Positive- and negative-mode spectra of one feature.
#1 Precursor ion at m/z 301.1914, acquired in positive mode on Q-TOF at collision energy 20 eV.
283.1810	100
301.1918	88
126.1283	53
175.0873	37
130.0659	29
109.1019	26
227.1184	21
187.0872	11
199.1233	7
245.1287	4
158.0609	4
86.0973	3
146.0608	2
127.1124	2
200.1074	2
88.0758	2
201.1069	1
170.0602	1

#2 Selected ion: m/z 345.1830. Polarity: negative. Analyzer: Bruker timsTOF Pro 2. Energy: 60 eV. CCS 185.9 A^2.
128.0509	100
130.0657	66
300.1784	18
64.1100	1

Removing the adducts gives 300.1841 from 301.1914 as [M+H]+, 300.1848 from 345.1830 as [M+HCOO]-.
- Which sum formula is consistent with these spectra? C18H24N2O2
- Which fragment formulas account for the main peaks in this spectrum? from the [M+H]+ precursor, 283.1810 C18H23N2O+, 175.0873 C10H11N2O+, 130.0659 C9H8N+, 126.1283 C8H16N+, 109.1019 C8H13+
- Best-matching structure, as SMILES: CC1(C)CC(NC(=O)Cc2c[nH]c3ccccc23)C(C)(C)O1
